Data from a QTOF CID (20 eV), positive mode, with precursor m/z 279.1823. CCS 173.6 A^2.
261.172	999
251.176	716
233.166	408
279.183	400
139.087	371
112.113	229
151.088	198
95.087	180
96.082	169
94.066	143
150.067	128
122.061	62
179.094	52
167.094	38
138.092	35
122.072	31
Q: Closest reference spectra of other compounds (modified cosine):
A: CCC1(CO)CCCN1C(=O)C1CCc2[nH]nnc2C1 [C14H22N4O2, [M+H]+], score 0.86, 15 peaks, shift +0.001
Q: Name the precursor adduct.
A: [M+H]+
Q: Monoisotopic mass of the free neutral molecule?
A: 278.1743
Q: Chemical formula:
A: C14H22N4O2
Q: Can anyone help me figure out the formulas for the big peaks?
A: 261.172 C14H21N4O+; 112.113 C7H14N+; 96.082 C6H10N+; 95.087 C7H11+; 94.066 C6H8N+
Q: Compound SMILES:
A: O=C(NCC1CCCCC1O)C1CCc2[nH]nnc2C1
